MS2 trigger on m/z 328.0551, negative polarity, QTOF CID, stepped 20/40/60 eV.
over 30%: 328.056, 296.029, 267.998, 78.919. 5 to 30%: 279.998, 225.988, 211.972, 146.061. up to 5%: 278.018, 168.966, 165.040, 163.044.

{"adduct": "[M-H]-", "neutral_mass": "329.0627", "precursor_ion": "C14H19BrNO3-", "neutral_losses": "CH4O (methanol) to 296.029", "formula": "C14H20BrNO3", "groups": "amide; alcohol; methoxy; benzene ring; aryl bromide", "smiles": "COCCC(C)(O)CNC(=O)c1ccc(Br)c(C)c1"}
